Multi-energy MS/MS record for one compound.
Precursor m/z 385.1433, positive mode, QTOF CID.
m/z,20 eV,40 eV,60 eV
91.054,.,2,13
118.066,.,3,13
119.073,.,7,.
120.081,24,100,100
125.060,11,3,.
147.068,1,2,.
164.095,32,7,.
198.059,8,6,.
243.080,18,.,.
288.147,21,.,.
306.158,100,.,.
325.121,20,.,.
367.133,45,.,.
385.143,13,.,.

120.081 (C8H10N+) becomes the base peak at high energy, while 306.158 (C16H22N2O4+) holds that role at low energy.
- Precursor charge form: [M+H]+
- What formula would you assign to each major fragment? 367.133 C17H23N2O5S+; 325.121 C15H21N2O4S+; 306.158 C16H22N2O4+; 243.080 C10H15N2O3S+; 164.095 C9H12N2O+; 125.060 C7H9O2+; 120.081 C8H10N+; 118.066 C8H8N+
- what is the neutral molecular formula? C17H24N2O6S
- Putative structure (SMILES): Cc1ccccc1N(CC(=O)NC1(CC(=O)O)CCOCC1)S(C)(=O)=O
- Best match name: 2-(4-{2-[N-(2-methylphenyl)methanesulfonamido]acetamido}oxan-4-yl)acetic acid
